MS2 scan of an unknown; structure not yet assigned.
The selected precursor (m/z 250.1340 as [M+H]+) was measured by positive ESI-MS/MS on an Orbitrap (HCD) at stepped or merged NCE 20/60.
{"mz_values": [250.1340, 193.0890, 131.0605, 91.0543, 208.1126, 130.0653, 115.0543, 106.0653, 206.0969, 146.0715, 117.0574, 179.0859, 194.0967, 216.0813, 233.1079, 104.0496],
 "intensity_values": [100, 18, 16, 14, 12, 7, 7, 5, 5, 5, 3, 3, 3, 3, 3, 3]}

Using [M+H]+, the arithmetic 250.1340 - 1.0073 gives 249.1267 Da for M.
Got 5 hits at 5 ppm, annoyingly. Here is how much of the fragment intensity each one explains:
C16H15N3 +0.5 ppm, 97%
C8H16F5N3 +1.1 ppm, 7%
C6H13F2N9 +2.1 ppm, 97%
C8H19N5O2S +3.1 ppm, 0%
C13H16FN3O -4.1 ppm, 59%
Rather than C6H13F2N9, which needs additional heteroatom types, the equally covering C16H15N3 is selected (+0.5 ppm, RDBE 11).
Proposed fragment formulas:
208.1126 C15H14N+, loss of CH2N2
193.0890 C14H11N+, loss of C2H5N2
131.0605 C8H7N2+, loss of C8H9N
130.0653 C9H8N+, loss of C7H8N2
91.0543 C7H7+, loss of C9H9N3; benzyl/tropylium
Taken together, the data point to epinastine (C16H15N3; NC1=NCC2c3ccccc3Cc3ccccc3N12).
Stereoisomers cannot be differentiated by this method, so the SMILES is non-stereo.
